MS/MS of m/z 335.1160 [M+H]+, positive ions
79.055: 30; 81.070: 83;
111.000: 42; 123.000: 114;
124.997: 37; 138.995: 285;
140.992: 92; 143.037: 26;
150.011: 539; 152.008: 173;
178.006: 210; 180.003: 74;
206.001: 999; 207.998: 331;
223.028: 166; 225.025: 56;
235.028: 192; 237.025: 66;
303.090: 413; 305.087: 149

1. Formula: C17H19ClN2O3
2. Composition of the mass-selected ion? C17H20ClN2O3+
3. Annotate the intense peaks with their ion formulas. 303.090 C16H16ClN2O2+; 235.028 C11H8ClN2O2+; 223.028 C10H8ClN2O2+; 206.001 C10H5ClNO2+; 178.006 C9H5ClNO+; 150.011 C8H5ClN+; 111.000 C6H4Cl+; 81.070 C6H9+
4. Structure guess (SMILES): COC1CCCC1CNC(=O)c1ncoc1-c1ccccc1Cl
5. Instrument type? Bruker timsTOF Pro 2
6. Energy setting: 20/40/60 eV combined
7. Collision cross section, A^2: 171.5
